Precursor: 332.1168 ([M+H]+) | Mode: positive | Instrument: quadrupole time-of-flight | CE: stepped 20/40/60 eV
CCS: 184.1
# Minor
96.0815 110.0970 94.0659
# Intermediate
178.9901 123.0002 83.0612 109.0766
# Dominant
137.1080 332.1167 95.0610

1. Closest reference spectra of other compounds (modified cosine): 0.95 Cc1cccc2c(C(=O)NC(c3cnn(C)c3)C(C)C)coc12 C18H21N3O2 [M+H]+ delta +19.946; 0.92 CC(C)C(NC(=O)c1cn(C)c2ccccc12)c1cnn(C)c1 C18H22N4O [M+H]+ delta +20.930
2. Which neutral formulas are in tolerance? C10H18ClN9S (+0.3 ppm), C12H15F2N5O4 (+0.9 ppm), C17H18ClN3O2 (+2.3 ppm); 60 CHNOPSFCl formulas within 10 ppm
3. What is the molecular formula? C17H18ClN3O2
4. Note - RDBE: 10
5. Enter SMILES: c1ccc2c(C(=O)NC(c3cnn(C)c3)C(C)C)c(Cl)oc2c1
